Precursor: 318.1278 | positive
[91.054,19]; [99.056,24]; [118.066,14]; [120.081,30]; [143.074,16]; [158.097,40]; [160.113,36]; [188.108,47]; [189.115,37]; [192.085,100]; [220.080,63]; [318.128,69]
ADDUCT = [M+H]+
CANDIDATE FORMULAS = C16H19N3O2S (+2.3 ppm), C10H21F2N3O4S (-4.9 ppm), C8H15F4N7O2 (-5.7 ppm), C11H25FNO4PS (-6.5 ppm), C10H19ClF3N5O (-7.9 ppm); 50 CHNOPSFCl formulas within 10 ppm
FORMULA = C16H19N3O2S
FRAGMENTS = 220.080 C12H14NOS+; 192.085 C11H14NS+; 189.115 C12H15NO+; 188.108 C12H14NO+; 158.097 C11H12N+
NAME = 3-{[(5-methyl-1,2,4-oxadiazol-3-yl)methyl]sulfanyl}-1-(4-methylphenyl)piperidin-2-one
SMILES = Cc1ccc(N2CCCC(SCc3noc(C)n3)C2=O)cc1
INSTRUMENT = Bruker timsTOF Pro 2
COLLISION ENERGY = 20/40/60 eV combined
CCS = 172.7
